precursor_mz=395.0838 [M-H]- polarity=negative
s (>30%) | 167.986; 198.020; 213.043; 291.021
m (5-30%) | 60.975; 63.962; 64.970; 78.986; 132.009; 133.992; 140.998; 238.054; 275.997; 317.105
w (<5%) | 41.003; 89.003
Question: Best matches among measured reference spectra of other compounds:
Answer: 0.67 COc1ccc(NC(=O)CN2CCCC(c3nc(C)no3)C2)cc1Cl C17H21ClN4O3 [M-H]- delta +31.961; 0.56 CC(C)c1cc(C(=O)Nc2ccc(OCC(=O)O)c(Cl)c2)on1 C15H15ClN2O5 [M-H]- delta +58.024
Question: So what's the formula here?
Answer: C18H21ClN2O4S
Question: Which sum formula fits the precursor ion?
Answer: C18H20ClN2O4S-
Question: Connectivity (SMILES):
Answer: c1ccc(CCN(CC(=O)Nc2ccc(OC)c(Cl)c2)S(C)(=O)=O)cc1
Question: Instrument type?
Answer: Orbitrap ID-X, MSn scans merged into one pseudo-MS2
Question: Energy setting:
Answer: NCE 15/20/30/40/60 merged
